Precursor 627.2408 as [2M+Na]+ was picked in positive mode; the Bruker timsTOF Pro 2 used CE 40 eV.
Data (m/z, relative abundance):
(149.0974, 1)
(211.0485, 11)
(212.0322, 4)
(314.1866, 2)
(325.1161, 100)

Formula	C16H18N2O4
Smiles	CCC(C)(CC(=O)O)NC(=O)c1coc(-c2ccccc2)n1
